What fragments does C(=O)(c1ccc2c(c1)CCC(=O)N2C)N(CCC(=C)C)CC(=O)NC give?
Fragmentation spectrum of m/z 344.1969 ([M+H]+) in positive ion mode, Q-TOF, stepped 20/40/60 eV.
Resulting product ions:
<mz>91.0541</mz><i>3</i>, <mz>115.0546</mz><i>3</i>, <mz>117.0577</mz><i>8</i>, <mz>118.0654</mz><i>4</i>
<mz>132.0813</mz><i>9</i>, <mz>142.0656</mz><i>3</i>, <mz>160.0761</mz><i>9</i>, <mz>188.0714</mz><i>100</i>
<mz>245.0920</mz><i>5</i>, <mz>285.1604</mz><i>3</i>, <mz>313.1545</mz><i>14</i>, <mz>344.1975</mz><i>11</i>
